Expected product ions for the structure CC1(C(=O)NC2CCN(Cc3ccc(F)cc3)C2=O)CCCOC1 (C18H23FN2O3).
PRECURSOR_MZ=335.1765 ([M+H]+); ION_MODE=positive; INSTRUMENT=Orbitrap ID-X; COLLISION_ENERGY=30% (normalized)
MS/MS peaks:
30-100%: 99.0800 [C6H11O+]
5-30%: 317.1661 [C18H22FN2O2+] 109.0445 [C7H6F+] 57.0332 [C3H5O+] 192.0816 [C11H11FNO+] 287.1554 [C17H20FN2O+]
0-5%: 267.1298 335.1758 [C18H24FN2O3+] 209.1078 [C14H13N2+]
